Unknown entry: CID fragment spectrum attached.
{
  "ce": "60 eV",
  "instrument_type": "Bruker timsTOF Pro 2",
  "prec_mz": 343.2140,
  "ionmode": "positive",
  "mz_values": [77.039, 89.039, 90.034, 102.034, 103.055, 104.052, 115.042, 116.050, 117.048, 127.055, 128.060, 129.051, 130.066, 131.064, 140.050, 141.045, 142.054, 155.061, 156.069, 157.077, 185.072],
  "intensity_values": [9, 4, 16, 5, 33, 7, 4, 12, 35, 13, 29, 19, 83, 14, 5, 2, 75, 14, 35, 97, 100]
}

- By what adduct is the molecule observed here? [M+H]+
- Which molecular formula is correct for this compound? C19H26N4O2
- Propose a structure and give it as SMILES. Cc1cnn(-c2ccc(C(=O)N3CCN(CC(C)(C)O)CC3)cc2)c1
